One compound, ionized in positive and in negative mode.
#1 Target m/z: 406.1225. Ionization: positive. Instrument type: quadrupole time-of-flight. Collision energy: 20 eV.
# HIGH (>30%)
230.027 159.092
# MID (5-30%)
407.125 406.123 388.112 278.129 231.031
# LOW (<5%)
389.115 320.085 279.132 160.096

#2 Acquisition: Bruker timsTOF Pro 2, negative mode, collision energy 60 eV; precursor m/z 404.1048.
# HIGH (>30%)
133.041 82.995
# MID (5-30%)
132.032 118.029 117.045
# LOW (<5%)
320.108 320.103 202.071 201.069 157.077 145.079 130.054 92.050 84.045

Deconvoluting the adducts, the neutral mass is 405.1152 from 406.1225 as [M+H]+, 405.1121 from 404.1048 as [M-H]-.
formula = C22H19N3O3S
fragments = from the [M+H]+ precursor, 388.112 C22H18N3O2S+; 278.129 C17H16N3O+; 230.027 C12H8NO2S+; 159.092 C10H11N2+
smiles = O=C(Nc1ccccc1N1CCCC1=O)c1cccc(NC(=O)c2cccs2)c1
name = N-(3-{[2-(2-oxopyrrolidin-1-yl)phenyl]carbamoyl}phenyl)thiophene-2-carboxamide
